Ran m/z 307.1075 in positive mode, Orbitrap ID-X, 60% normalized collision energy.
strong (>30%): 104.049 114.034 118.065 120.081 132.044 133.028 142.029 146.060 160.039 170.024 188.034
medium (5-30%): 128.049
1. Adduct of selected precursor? [M+H]+
2. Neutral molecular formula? C18H14N2O3
3. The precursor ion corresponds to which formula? C18H15N2O3+
4. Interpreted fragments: 170.024 C10H4NO2+, 160.039 C9H6NO2+, 146.060 C9H8NO+, 142.029 C9H4NO+, 133.028 C8H5O2+, 132.044 C8H6NO+, 120.081 C8H10N+, 114.034 C8H4N+
5. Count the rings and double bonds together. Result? 13
6. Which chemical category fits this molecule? Cinnamic acids and derivatives / Hydroxycinnamic acids and derivatives
7. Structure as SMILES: N#CC(=Cc1ccc(O)c(O)c1)C(=O)N1CCc2ccccc21
8. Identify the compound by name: Tyrphostin AG 528
